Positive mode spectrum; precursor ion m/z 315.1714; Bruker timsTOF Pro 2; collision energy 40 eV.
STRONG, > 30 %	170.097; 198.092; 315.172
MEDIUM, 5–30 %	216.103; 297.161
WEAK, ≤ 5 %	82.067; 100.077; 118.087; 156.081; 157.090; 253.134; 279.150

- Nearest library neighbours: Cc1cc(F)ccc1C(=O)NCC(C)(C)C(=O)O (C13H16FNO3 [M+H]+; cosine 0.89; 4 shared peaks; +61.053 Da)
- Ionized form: [M+H]+
- MONOISOTOPIC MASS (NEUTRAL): 314.1630
- Which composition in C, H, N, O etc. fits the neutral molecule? C18H22N2O3
- What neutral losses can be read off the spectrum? H2O (water) to 297.161
- Best-matching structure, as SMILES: Cc1nc2ccccc2c(C)c1CC(=O)N1CC(O)CC(O)C1
